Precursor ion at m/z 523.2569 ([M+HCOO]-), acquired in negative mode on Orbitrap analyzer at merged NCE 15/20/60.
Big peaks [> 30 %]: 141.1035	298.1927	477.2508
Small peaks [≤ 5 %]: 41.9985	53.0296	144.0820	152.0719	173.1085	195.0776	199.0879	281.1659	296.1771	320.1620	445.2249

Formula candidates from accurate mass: C27H34N4O4 (+1.4 ppm), C27H42O3S2 (+2.4 ppm), C22H43ClN4OS2 (+4.2 ppm); 77 CHNOPSFCl formulas within 5 ppm
Formula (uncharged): C27H34N4O4
Can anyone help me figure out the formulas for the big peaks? 477.2508 C27H33N4O4-; 298.1927 C18H24N3O-; 141.1035 C7H13N2O-
Structure, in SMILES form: COC(=O)c1c(C)[nH]c(C(=O)N2CCC(CC(=O)NCCc3c[nH]c4ccc(C)cc34)CC2)c1C
